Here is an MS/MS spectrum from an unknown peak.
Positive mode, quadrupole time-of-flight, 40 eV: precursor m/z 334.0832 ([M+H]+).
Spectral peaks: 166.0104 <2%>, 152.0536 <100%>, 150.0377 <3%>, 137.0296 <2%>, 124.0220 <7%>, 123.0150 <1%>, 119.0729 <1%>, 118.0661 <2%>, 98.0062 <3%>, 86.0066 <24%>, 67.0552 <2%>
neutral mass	333.0747
formula	C16H13F2N3OS
rdbe	11
groups	amide, nitrile, benzene ring, thiazole, aryl fluoride
smiles	N#Cc1cc(F)c(C(=O)NC2(c3nccs3)CCCC2)c(F)c1
